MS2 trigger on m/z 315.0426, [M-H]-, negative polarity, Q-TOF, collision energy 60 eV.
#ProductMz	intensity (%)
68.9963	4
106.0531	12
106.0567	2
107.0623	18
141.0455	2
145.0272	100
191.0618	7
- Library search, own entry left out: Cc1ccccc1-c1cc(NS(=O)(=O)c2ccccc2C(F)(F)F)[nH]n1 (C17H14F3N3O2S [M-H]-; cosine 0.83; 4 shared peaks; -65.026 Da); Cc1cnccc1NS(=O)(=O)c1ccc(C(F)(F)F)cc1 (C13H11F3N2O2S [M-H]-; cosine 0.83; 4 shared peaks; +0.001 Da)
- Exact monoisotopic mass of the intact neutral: 316.0493
- Candidate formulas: C15H15ClF2OS (-0.5 ppm), C9H14ClF5O4 (-0.6 ppm), C13H11F3N2O2S (+1.7 ppm), C14H14ClFO5 (-4.8 ppm), C13H8F4N2O3 (+8.8 ppm); 83 CHNOPSFCl formulas within 10 ppm
- Anyone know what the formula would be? C13H11F3N2O2S
- MS2 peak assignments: 145.0272 C7H4F3-, 106.0531 C6H6N2-, 68.9963 CF3-
- Best-matching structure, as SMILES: Cc1ccncc1NS(=O)(=O)c1ccccc1C(F)(F)F
